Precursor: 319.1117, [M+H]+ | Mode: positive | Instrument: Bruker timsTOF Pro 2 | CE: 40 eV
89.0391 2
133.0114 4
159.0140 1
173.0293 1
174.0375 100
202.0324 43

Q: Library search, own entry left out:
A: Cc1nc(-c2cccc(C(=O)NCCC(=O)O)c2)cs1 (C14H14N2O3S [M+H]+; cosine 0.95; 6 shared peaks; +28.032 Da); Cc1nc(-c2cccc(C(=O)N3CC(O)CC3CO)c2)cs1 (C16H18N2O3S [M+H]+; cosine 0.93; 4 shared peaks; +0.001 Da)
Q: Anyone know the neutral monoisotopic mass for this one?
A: 318.1038
Q: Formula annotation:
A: C16H18N2O3S
Q: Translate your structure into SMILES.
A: COC(=O)C(C)N(C)C(=O)c1cccc(-c2csc(C)n2)c1
